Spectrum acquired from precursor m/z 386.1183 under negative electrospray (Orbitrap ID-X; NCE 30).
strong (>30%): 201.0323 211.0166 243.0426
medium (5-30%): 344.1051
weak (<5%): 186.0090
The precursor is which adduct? [M-H]-. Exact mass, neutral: 387.1253. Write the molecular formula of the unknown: C19H21N3O4S. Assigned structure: COc1ccc(S(=O)(=O)NCCc2c[nH]c3ccccc23)cc1NC(C)=O.
